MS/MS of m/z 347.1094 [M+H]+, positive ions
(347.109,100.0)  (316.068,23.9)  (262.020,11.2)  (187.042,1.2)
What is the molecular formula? C14H22N2O4S2. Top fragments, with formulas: 316.068 C13H18NO4S2+; 262.020 C9H12NO4S2+. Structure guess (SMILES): CNC1CCN(S(=O)(=O)c2cc(S(C)(=O)=O)ccc2C)CC1. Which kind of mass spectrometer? Orbitrap ID-X. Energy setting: NCE 20.
